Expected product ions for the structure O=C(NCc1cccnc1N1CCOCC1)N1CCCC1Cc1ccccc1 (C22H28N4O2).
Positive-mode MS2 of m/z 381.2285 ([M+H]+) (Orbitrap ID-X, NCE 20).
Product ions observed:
masses = [162.1278, 165.1024, 177.1025, 188.1072, 220.1084, 381.2285];
heights = [0.38, 0.45, 0.26, 0.13, 1.00, 0.07];
label = ["C11H16N+", "C9H13N2O+", "C10H13N2O+", "C12H14NO+", "C11H14N3O2+", "C22H29N4O2+"]
